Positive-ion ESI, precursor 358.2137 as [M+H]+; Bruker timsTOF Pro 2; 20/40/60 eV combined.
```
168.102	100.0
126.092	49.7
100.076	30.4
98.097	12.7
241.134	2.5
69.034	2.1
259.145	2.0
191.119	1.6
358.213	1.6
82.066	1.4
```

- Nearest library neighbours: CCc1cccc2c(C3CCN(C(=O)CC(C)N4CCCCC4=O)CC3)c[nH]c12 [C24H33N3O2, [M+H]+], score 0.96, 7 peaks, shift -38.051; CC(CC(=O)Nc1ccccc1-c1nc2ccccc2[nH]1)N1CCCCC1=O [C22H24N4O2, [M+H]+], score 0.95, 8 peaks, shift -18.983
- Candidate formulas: C20H27N3O3 (+3.3 ppm), C14H28N7O2P (+6.2 ppm), C17H29ClFN5 (-8.8 ppm); 40 CHNOPSFCl formulas within 10 ppm
- Predicted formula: C20H27N3O3
- Elucidated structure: C1CCCC(=O)N1c1cccc(NC(=O)CC(C)N2CCCCC2=O)c1
